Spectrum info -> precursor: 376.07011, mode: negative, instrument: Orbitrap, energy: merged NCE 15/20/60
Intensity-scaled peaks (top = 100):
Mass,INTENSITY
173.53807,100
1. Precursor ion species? [M+Cl]-
2. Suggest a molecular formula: C15H17F2N3O2S
3. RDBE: 8
